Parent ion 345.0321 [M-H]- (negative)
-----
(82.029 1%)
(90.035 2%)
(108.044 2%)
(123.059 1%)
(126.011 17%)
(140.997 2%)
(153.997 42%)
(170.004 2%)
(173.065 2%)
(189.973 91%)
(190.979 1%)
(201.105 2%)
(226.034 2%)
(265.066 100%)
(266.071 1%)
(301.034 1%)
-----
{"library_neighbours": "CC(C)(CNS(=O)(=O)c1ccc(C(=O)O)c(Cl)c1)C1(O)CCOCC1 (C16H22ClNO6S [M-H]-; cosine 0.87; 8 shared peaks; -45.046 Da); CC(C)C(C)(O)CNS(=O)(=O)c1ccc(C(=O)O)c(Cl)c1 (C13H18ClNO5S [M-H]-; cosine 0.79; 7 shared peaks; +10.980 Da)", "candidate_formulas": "C21H11ClO3 (-0.9 ppm), C13H15ClN2O5S (+1.0 ppm), C12H13ClFN4O3P (-1.2 ppm), C8H15ClF4N2O4S (+4.8 ppm); 134 CHNOPSFCl formulas within 10 ppm", "formula": "C13H15ClN2O5S", "smiles": "CC1(CNS(=O)(=O)c2ccc(C(=O)O)c(Cl)c2)CCC(=O)N1", "instrument": "Bruker timsTOF Pro 2", "collision_energy": "40 eV", "ccs": "179.6"}
